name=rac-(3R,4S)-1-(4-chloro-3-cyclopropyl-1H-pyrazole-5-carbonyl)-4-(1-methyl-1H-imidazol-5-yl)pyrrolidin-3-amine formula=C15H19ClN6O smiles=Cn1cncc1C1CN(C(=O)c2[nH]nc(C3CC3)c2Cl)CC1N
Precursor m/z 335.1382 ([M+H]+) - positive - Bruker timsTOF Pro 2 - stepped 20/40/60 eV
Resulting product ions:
77.0386 12
109.0766 70 C6H9N2+
124.0879 11 C6H10N3+
150.1034 30 C8H12N3+
167.1301 22 C8H15N4+
169.0172 26 C7H6ClN2O+
210.0439 10 C9H9ClN3O+
335.1390 100 C15H20ClN6O+
CCS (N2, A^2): 182.1
